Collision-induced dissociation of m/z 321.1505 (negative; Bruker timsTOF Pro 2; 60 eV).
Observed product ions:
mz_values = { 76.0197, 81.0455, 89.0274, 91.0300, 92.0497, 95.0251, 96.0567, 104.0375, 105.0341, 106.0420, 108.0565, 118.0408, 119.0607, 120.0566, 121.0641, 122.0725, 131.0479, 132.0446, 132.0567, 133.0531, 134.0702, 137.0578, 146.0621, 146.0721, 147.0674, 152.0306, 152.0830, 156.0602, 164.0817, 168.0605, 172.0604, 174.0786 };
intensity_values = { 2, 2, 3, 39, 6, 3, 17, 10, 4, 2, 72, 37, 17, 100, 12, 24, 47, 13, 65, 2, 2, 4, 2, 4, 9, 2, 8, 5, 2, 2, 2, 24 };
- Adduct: [M-H]-
- Formula: C14H22N6OS
- Give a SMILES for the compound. COC1CC(c2nc(C)n[nH]2)N(c2nc(C(C)(C)C)ns2)C1
